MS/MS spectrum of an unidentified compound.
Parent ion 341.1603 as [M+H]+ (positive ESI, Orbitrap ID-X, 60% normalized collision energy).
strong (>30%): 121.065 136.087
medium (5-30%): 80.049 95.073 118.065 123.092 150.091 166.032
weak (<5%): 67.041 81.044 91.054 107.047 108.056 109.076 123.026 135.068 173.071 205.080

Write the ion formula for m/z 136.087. C7H10N3+. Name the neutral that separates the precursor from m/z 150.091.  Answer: C9H9N3O2. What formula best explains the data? C18H20N4O3. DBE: 11. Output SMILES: CCn1cccc1-c1noc(CNC(=O)Cc2ccc(OC)cc2)n1.
